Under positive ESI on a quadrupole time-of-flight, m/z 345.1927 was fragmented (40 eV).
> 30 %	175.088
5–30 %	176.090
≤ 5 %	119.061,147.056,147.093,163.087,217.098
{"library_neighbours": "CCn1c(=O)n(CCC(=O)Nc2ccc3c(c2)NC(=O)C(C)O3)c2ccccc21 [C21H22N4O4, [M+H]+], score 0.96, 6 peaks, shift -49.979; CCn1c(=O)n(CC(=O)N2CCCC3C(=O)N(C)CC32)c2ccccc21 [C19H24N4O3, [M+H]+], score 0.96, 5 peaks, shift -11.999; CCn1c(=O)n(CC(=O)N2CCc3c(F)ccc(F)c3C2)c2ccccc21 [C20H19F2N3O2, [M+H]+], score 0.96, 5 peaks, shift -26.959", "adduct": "[M+H]+", "formula": "C18H24N4O3", "fragments": "175.088 C10H11N2O+, 163.087 C9H11N2O+, 147.056 C8H7N2O+", "smiles": "CCn1c(=O)n(CCC(=O)N2CCNC(=O)C2(C)C)c2ccccc21", "name": "1-[3-(2,2-dimethyl-3-oxopiperazin-1-yl)-3-oxopropyl]-3-ethyl-2,3-dihydro-1H-1,3-benzodiazol-2-one"}
